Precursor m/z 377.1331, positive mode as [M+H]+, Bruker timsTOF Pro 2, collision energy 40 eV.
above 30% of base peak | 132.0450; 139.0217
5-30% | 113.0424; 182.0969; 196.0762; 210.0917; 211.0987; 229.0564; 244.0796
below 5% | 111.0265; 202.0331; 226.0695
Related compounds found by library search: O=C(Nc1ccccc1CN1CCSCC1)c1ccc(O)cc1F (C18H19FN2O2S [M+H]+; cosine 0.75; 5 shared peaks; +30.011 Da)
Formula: C22H20N2O2S
Putative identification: N-(2-{[4-(cyanomethyl)phenoxy]methyl}phenyl)-4,5-dimethylthiophene-2-carboxamide
Predicted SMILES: Cc1cc(C(=O)Nc2ccccc2COc2ccc(CC#N)cc2)sc1C
